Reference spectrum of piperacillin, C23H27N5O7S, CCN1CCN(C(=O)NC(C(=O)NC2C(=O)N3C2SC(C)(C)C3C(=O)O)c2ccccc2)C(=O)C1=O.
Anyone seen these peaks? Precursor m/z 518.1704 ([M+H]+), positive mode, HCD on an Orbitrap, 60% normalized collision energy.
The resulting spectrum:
143.081(1.00) C6H11N2O2+
115.050(0.17) C4H7N2O2+
114.037(0.13) C5H8NS+
160.043(0.10) C6H10NO2S+
132.044(0.05) C8H6NO+
70.029(0.03) C3H4NO+
